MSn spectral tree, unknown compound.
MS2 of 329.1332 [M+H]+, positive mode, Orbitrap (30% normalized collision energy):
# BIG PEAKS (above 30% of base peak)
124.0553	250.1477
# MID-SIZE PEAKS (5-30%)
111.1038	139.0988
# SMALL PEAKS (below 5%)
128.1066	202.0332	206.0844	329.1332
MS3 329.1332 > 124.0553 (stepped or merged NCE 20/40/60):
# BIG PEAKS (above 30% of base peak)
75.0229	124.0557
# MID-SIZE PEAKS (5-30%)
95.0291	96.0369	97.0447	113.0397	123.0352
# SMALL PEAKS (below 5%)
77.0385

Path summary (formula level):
C15H22FN2O3S+ -(C8H15NO3S)-> C7H7FN+
Formula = C15H21FN2O3S
Name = N-(3-fluorophenyl)-N-[2-(4-methylpiperidin-1-yl)-2-oxoethyl]methanesulfonamide
Smiles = CC1CCN(C(=O)CN(c2cccc(F)c2)S(C)(=O)=O)CC1
